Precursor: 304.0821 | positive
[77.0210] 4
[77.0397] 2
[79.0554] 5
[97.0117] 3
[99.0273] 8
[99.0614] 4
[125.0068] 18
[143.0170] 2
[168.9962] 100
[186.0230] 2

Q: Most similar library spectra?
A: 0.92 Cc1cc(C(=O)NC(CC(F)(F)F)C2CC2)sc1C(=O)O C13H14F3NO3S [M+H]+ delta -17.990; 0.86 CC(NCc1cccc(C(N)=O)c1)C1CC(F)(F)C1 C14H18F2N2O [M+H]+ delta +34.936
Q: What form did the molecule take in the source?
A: [M+H]+
Q: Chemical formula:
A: C13H15F2NO3S
Q: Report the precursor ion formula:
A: C13H16F2NO3S+
Q: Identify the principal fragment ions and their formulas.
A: 168.9962 C7H5O3S+, 99.0614 C6H8F+, 77.0210 C3H3F2+
Q: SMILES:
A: C=CCC(C)(NC(=O)c1cc(C)c(C(=O)O)s1)C(F)F
Q: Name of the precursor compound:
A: 5-[(1,1-difluoro-2-methylpent-4-en-2-yl)carbamoyl]-3-methylthiophene-2-carboxylic acid
Q: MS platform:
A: Bruker timsTOF Pro 2
Q: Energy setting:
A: 40 eV
Q: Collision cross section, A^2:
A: 164.6
